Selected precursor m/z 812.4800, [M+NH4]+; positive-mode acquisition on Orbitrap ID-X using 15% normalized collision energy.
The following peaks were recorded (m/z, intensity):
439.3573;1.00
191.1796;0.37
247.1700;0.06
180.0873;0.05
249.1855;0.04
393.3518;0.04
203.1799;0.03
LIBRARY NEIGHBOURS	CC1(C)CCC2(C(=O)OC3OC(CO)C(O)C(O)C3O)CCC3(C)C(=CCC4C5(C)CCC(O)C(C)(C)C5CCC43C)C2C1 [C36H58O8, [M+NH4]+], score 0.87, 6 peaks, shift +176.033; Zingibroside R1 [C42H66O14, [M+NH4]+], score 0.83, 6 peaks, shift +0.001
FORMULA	C42H66O14
PRECURSOR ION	C42H70NO14+
CLASS	Terpene glycosides
GROUPS	carboxylic acid, ester, alcohol, glycoside
SMILES	CC1(C)CCC2(C(=O)OC3OC(CO)C(O)C(O)C3O)CCC3(C)C(=CCC4C5(C)CCC(OC6OC(C(=O)O)C(O)C(O)C6O)C(C)(C)C5CCC43C)C2C1
NAME	Wedelin
